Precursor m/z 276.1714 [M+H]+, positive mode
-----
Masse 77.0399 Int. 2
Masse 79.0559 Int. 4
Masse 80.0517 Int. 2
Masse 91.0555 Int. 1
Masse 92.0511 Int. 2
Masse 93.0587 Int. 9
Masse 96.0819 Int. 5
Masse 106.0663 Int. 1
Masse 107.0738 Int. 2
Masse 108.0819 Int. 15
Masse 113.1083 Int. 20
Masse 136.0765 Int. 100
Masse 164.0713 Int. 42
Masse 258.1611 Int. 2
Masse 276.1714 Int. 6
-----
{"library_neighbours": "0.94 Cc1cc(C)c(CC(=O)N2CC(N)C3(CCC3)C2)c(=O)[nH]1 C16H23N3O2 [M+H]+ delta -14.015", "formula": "C15H21N3O2", "fragments": "164.0713 C9H10NO2+; 136.0765 C8H10NO+; 113.1083 C6H13N2+; 108.0819 C7H10N+; 93.0587 C6H7N+", "smiles": "c1c(C)[nH]c(=O)c(CC(=O)N2CC3CCC3(N)C2)c1C", "instrument": "Bruker timsTOF Pro 2", "collision_energy": "stepped 20/40/60 eV", "ccs": "166.0"}
